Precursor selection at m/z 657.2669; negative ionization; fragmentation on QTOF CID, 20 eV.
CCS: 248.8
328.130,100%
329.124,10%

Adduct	[2M-H]-
Formula	C17H19N3O4
